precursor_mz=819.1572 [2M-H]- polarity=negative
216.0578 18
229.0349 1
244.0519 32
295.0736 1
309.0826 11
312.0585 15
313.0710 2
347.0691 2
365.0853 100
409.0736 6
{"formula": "C20H12F2N4O4", "fragments": "244.0519 C15H6N3O-; 216.0578 C11H7FN3O-", "groups": "carboxylic acid, lactam, benzene ring, aryl fluoride", "smiles": "O=C1CCC2(C(=O)O)N1c1ccc(F)cc1-c1nc(=O)c(-c3ccc(F)cc3)nn12", "instrument": "Bruker timsTOF Pro 2", "collision_energy": "40 eV", "ccs": "270.6"}
